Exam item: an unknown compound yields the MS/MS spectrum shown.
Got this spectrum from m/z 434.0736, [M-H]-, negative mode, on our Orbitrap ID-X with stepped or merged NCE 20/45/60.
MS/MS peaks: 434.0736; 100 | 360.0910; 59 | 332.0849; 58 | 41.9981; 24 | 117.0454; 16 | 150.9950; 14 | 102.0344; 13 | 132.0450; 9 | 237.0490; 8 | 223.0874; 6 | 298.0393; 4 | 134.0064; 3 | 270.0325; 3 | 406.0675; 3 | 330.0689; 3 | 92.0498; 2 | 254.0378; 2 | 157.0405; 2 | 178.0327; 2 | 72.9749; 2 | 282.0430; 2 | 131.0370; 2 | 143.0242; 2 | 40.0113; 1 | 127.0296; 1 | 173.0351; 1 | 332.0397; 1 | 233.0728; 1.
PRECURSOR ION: C23H17ClN3O2S-
FRAGMENTS: 360.0910 C21H15ClN3O-; 237.0490 C14H9N2S-; 223.0874 C14H11N2O-; 134.0064 C7H4NS-; 132.0450 C8H6NO-; 117.0454 C7H5N2-; 102.0344 C7H4N-; 41.9981 CNO-
DIAGNOSTIC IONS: 41.9981 = cyanate
FORMULA: C23H18ClN3O2S
RDBE: 16
SMILES: O=C(NN=Cc1ccc(Cl)cc1)c1ccc(N2C(=O)CSC2c2ccccc2)cc1
NAME: N'-(4-chlorobenzylidene)-4-(4-oxo-2-phenyl-1,3-thiazolidin-3-yl)benzohydrazide
